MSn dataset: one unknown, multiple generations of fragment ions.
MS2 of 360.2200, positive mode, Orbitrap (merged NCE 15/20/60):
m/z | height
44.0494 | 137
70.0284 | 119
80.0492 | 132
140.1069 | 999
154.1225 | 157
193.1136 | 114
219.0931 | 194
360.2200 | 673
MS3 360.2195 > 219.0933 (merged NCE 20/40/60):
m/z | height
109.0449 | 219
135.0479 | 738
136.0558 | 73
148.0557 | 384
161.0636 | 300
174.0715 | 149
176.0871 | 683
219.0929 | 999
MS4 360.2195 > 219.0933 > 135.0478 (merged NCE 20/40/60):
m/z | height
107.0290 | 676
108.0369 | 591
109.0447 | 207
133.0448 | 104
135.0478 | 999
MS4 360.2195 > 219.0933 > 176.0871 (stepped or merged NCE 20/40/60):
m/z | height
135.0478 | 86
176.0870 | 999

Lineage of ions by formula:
C19H27FN5O+ -(C7H15N3)-> C12H12FN2O+ -(C4H6NO)-> C8H6FN+
C19H27FN5O+ -(C7H15N3)-> C12H12FN2O+ -(CHNO)-> C11H11FN+
Question: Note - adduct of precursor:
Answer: [M+H]+
Question: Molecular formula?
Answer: C19H26FN5O
Question: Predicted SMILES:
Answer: N1(c2cccc(F)c2)CCN(C(=O)c2cn(CCC(C)C)nn2)C(C)C1
